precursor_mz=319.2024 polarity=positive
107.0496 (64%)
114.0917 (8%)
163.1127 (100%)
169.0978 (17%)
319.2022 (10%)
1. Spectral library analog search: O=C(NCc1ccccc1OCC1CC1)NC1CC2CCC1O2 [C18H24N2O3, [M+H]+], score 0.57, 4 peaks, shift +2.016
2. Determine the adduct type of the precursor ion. [M+H]+
3. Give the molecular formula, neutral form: C18H26N2O3
4. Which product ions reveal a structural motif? 107.0496 = hydroxybenzyl
5. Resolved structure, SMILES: CC(C)COc1ccc(CNC(=O)NC2CC3CCC2O3)cc1
6. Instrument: Bruker timsTOF Pro 2
7. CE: 20 eV
8. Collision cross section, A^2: 185.6
